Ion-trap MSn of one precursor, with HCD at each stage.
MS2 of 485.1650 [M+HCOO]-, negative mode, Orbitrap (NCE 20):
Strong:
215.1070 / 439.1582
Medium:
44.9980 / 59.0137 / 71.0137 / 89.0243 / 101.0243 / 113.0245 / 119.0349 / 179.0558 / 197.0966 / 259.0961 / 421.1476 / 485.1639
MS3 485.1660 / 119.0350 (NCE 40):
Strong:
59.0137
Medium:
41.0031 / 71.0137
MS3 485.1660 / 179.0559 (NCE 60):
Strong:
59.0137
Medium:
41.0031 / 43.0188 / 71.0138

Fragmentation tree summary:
C22H29O12-, minus C18H22O8 gives C4H7O4-
C22H29O12-, minus C16H18O6 gives C6H11O6-
{"formula": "C21H28O10", "np_class": "Terpenoids / Sesquiterpenoids / Guaiane sesquiterpenoids", "smiles": "CC1=C2C(=O)C=C(COC3OC(CO)C(O)C(O)C3O)C2C2OC(=O)C(C)C2C(O)C1", "name": "Cichorioside B", "reported_from": "Cichorium intybus, Cichorium endivia and 6 more"}
